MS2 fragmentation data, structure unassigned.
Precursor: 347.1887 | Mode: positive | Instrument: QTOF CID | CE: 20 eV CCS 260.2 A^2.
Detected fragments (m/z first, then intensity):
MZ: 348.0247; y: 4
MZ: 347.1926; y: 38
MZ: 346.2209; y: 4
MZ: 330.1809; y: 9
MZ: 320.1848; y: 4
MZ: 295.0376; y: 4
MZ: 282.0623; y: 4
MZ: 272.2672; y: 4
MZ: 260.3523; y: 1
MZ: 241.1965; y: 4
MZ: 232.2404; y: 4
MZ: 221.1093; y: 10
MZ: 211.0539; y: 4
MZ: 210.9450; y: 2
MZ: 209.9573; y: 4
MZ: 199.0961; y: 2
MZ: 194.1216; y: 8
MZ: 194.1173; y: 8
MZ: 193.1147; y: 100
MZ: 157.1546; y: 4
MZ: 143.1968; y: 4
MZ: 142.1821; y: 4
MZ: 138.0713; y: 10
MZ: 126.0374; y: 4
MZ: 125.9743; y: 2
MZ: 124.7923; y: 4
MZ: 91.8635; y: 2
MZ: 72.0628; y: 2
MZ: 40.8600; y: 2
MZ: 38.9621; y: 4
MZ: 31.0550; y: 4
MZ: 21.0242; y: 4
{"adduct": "[M+H]+", "formula": "C18H23FN4O2", "smiles": "Fc1ccccc1N1CCN(Cc2nnc(C3CCCOC3)o2)CC1"}
